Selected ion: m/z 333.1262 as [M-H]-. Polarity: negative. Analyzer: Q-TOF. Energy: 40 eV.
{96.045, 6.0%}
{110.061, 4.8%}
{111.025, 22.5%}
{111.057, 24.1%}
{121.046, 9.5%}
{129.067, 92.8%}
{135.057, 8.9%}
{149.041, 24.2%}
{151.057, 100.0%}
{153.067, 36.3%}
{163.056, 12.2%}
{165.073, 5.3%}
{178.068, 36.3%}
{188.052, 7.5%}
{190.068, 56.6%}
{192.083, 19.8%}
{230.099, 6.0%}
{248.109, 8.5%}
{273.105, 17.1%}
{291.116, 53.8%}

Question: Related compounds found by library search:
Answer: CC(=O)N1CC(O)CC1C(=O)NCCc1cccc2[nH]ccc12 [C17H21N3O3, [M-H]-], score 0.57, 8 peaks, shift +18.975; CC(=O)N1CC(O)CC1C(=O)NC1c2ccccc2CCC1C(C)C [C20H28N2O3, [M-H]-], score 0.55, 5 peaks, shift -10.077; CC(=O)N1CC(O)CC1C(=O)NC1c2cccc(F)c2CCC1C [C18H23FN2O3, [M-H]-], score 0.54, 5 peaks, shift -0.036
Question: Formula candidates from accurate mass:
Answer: C17H19FN2O4 (+1.8 ppm), C12H19F5N2O3 (+5.7 ppm), C13H25ClF2O5 (-7.1 ppm), C12H25F3N2OS2 (-7.7 ppm), C12H17F3N6O2 (-9.1 ppm); 64 CHNOPSFCl formulas within 10 ppm
Question: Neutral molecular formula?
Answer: C17H19FN2O4
Question: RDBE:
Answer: 9
Question: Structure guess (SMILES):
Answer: CC(=O)N1CC(O)CC1C(=O)NCc1oc2ccc(F)cc2c1C
